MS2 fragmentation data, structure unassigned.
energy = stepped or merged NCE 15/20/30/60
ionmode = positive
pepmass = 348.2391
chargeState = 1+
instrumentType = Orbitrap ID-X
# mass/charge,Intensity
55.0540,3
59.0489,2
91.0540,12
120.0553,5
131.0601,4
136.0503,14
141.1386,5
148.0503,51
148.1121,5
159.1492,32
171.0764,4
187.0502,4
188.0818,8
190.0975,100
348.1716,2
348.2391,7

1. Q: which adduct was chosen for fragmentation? [M+H]+
2. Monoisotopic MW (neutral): 347.2321
3. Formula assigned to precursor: C18H30N5O2+
4. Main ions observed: 190.0975 C10H12N3O+, 188.0818 C10H10N3O+, 159.1492 C8H19N2O+, 148.0503 C7H6N3O+, 136.0503 C6H6N3O+
5. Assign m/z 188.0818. C10H10N3O+
6. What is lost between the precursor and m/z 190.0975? C8H18N2O
7. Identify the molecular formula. C18H29N5O2
8. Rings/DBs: 7
9. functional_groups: alcohol, tertiary amine, urea, pyridine, piperazine, pyrrolidine
10. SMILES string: CC(C)(O)CN1CCN(C(=O)Nc2cccnc2N2CCCC2)CC1
